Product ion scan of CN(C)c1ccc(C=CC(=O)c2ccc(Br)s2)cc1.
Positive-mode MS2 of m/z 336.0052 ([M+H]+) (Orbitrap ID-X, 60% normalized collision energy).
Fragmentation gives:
188.9006,1.000 = C5H2BrOS+;146.0965,0.326 = C10H12N+;107.0730,0.132 = C7H9N+;160.0758,0.131 = C10H10NO+;174.0916,0.101 = C11H12NO+;199.0453,0.075;131.0730,0.075 = C9H9N+;116.9336,0.048
